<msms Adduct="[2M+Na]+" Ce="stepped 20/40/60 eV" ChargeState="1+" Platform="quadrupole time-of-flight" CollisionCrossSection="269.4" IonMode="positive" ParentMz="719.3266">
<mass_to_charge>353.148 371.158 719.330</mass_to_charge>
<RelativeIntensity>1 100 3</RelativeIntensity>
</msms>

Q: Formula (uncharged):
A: C18H24N2O5
Q: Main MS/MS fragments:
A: 371.158 C18H24N2NaO5+
